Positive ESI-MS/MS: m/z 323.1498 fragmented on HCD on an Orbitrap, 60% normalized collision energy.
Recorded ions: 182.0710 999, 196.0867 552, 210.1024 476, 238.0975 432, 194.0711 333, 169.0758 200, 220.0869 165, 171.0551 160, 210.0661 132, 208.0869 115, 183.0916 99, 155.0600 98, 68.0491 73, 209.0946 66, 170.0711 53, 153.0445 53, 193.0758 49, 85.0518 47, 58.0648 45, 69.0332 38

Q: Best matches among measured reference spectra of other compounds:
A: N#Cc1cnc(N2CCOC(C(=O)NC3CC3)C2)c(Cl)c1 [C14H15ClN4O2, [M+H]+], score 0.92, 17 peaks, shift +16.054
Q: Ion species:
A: [M+H]+
Q: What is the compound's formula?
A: C18H18N4O2
Q: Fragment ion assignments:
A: 210.1024 C13H12N3+; 196.0867 C12H10N3+; 182.0710 C11H8N3+
Q: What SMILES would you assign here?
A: N#Cc1cc2ccccc2nc1N1CCOC(C(=O)NC2CC2)C1
